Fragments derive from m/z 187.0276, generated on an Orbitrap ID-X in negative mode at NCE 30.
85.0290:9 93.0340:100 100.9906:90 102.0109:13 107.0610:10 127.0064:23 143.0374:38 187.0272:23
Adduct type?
[M-H]-
Enter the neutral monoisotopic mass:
188.0353
Which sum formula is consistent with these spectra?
C7H9ClN2O2
Annotated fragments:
143.0374 C6H8ClN2-, 127.0064 C5H4ClN2-, 107.0610 C6H7N2-, 100.9906 C3H2ClN2-, 85.0290 C4H5O2-
Proposed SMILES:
c1nn(C(C)(C)C(=O)O)cc1Cl
Identify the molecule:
2-(4-chloro-1H-pyrazol-1-yl)-2-methylpropanoic acid
